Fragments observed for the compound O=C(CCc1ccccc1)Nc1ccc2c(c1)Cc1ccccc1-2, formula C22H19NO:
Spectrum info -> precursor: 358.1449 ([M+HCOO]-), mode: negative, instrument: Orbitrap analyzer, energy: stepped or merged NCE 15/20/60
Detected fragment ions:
# Mass	int
41.9980	8
44.9976	33
180.0808	49
254.1086	2
267.1164	2
312.1393	100
